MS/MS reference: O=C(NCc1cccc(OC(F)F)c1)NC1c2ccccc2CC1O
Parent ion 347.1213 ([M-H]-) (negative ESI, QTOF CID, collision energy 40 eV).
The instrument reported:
130.066 100
120.048 39
146.060 16
148.074 15
148.079 12
120.045 11
122.060 11
131.063 10
170.040 10
120.054 8
170.042 6
148.040 5
CCS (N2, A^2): 178.0
